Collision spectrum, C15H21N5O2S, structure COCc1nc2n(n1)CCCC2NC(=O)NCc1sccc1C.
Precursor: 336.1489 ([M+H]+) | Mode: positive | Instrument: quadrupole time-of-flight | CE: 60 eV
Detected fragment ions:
STRONG [>30%]: 111.027 [C6H7S+] | MEDIUM [5-30%]: 77.040, 134.072 [C7H8N3+], 136.087 [C7H10N3+], 177.077 [C8H9N4O+] | WEAK [<5%]: 151.099 [C7H11N4+], 166.099 [C8H12N3O+]
Collision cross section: 177.2
